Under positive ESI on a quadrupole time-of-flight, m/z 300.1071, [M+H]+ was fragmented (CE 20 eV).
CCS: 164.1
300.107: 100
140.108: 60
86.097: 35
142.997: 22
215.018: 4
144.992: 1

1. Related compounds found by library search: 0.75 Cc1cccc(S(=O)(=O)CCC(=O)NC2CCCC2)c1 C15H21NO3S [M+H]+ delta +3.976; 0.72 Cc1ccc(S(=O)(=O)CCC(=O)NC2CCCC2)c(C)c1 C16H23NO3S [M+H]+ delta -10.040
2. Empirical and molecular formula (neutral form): C14H18FNO3S
3. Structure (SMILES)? O=C(CCS(=O)(=O)c1ccccc1F)N1CCCCC1
